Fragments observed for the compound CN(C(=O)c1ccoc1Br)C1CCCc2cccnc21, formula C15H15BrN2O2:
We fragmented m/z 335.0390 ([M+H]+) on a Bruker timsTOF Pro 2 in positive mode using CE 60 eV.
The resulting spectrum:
89.039 (2, C7H5+), 90.047 (3, C7H6+), 115.055 (5, C9H7+), 116.934 (5, C3H2Br+), 117.058 (100, C8H7N+), 130.066 (19, C9H8N+), 130.913 (5), 132.081 (42, C9H10N+), 172.924 (19, C5H2BrO2+)
CCS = 163.7
